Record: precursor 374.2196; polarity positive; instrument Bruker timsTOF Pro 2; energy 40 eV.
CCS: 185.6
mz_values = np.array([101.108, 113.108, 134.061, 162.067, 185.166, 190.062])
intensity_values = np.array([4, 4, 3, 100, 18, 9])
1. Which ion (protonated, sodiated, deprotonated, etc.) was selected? [M+H]+
2. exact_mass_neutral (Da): 373.2114
3. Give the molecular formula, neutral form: C19H27N5O3
4. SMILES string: Cc1[nH]c2ccnn2c(=O)c1CC(=O)N1CCN(C2CCOCC2)CC1C
5. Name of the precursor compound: 5-methyl-6-{2-[(2S)-2-methyl-4-(oxan-4-yl)piperazin-1-yl]-2-oxoethyl}-4H,7H-pyrazolo[1,5-a]pyrimidin-7-one
